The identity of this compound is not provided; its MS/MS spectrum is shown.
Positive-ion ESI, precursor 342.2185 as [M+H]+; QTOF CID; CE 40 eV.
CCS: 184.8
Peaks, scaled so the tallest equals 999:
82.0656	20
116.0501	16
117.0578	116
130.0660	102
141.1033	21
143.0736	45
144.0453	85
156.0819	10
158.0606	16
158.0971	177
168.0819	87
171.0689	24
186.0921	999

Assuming [M+H]+, subtracting the adduct gives 342.2185 - 1.0073 = 341.2112 Da for the neutral.
29 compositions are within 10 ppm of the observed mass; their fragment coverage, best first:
C20H27N3O2 +2.6 ppm, 100%
C15H25F2N7 -8.0 ppm, 86%
C11H29FN7O2P +2.3 ppm, 84%
C10H25F2N9O2 +3.8 ppm, 84%
C15H28ClN7 +5.1 ppm, 73%
Peak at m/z 144.0453: consistent with C9H6NO+ from C20H27N3O2, impossible for C15H25F2N7.
C20H27N3O2 explains the most fragment signal, so it is taken as the formula (+2.6 ppm, 9 rings plus double bonds).
Consistent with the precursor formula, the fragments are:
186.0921 C12H12NO+, loss of C8H16N2O
168.0819 C12H10N+, loss of C8H18N2O2
158.0971 C11H12N+, loss of C9H16N2O2
144.0453 C9H6NO+, loss of C11H22N2O
143.0736 C10H9N+, loss of C10H19N2O2
130.0660 C9H8N+, loss of C11H20N2O2
117.0578 C8H7N+, loss of C12H21N2O2
Give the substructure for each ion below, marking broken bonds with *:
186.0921 *C(=O)c1cc2ccccc2n1CCC
158.0971 *c1cc2ccccc2n1CCC
144.0453 *C(=O)c1cc2ccccc2n1*
143.0736 *CCn1c(*)cc2ccccc21
In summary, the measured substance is CCCn1c(C(=O)N(C)CC2CCN(C(C)=O)C2)cc2ccccc21, of composition C20H27N3O2.
